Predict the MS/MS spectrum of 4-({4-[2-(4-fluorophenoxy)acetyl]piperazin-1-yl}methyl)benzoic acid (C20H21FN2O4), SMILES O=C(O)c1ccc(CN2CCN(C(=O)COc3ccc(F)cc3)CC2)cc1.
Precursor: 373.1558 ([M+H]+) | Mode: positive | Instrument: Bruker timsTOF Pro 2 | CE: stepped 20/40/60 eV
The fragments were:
Major (>30%) at m/z 107.0497	135.0447	373.1567 [C20H22FN2O4+].
Moderate (5-30%) at m/z 77.0396	126.0794 [C6H10N2O+]	355.1458 [C20H20FN2O3+].
Minor (<5%) at m/z 79.0552	83.0614 [C4H7N2+]	84.0691 [C4H8N2+]	95.0297 [C6H4F+]	164.0714	176.0717	177.0791	218.0819	221.1294	330.1145 [C18H17FNO4+].
